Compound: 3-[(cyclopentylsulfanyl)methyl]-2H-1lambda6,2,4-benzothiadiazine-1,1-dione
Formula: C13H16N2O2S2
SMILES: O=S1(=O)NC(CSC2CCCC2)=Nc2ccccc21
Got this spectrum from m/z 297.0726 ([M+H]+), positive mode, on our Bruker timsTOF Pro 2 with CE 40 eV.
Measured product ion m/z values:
> 30 %: 156.012 [C6H6NO2S+],108.045,92.050 | 5–30 %: 229.011 [C8H9N2O2S2+],183.023 [C7H7N2O2S+],163.034 [C8H7N2S+],119.061 [C7H7N2+],80.049
